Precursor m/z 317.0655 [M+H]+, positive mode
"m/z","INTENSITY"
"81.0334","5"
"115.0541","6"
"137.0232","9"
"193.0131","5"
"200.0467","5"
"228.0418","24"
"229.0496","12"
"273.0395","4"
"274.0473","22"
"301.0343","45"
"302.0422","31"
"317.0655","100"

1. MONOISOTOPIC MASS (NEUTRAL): 316.0583
2. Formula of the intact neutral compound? C16H12O7
3. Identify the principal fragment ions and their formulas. 302.0422 C15H10O7+; 301.0343 C15H9O7+; 274.0473 C14H10O6+; 273.0395 C14H9O6+; 193.0131 C9H5O5+; 81.0334 C5H5O+
4. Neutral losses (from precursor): CH3 (a methyl radical) to 302.0422
5. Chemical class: Phenylpropanoids and polyketides / Flavonoids
6. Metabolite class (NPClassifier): Shikimates and Phenylpropanoids / Flavonoids
7. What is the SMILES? c12c(OC)cc(O)cc1oc(-c1ccc(O)c(O)c1)c(O)c2=O
8. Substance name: Azaleatin
9. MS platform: Orbitrap ID-X, MSn scans merged into one pseudo-MS2
10. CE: NCE 20/40/60 merged
